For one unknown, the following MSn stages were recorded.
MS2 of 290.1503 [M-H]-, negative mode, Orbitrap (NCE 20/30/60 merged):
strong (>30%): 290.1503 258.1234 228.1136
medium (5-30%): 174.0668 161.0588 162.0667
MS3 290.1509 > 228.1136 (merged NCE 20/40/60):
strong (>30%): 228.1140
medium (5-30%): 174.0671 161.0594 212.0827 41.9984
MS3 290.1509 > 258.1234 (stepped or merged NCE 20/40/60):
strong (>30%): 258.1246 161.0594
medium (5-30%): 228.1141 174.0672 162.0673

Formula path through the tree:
C15H20N3O3- -(C2H6O2)-> C13H14N3O-
C15H20N3O3- -(CH4O)-> C14H16N3O2-
{"formula": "C15H21N3O3", "smiles": "COC1(CNc2cc(C)nc3onc(C)c23)CCOCC1"}
